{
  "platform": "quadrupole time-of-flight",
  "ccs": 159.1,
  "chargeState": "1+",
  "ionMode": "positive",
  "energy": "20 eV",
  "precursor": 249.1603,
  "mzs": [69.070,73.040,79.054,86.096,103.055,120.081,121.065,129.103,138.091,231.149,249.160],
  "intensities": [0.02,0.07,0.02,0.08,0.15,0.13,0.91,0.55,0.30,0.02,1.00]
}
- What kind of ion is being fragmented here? [M+H]+
- What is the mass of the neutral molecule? 248.1525
- Which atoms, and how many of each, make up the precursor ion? C14H21N2O2+
- Which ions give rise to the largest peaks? 138.091 C8H12NO+; 129.103 C6H13N2O+; 121.065 C8H9O+
- Neutral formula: C14H20N2O2
- 2D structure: C(CNC(=O)NC(CO)c1ccccc1)C1CC1
